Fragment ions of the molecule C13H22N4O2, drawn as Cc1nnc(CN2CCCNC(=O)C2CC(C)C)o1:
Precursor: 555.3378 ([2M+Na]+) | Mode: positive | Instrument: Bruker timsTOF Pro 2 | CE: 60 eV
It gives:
{289.164, 100} "C13H22N4NaO2+", {177.101, 4} "C10H13N2O+", {162.103, 5} "C9H12N3+", {155.157, 17}, {151.078, 3}, {107.057, 5}
